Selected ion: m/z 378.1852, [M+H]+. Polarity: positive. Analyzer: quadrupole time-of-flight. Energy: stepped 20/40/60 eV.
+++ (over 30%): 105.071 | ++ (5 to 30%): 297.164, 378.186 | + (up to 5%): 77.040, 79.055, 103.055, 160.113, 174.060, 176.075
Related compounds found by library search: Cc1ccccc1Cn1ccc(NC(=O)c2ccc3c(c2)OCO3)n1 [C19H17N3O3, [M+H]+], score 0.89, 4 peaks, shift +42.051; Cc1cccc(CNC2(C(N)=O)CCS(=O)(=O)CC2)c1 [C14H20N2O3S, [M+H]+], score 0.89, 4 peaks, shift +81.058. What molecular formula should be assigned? C19H27N3O3S. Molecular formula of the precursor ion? C19H28N3O3S+. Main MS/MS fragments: 160.113 C11H14N+, 105.071 C8H9+, 103.055 C8H7+, 79.055 C6H7+, 77.040 C6H5+. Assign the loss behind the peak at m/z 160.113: C8H14N2O3S. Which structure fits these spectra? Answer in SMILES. C#CCN(Cc1ccc(C)cc1)C(=O)NC1CCN(S(=O)(=O)CC)CC1.
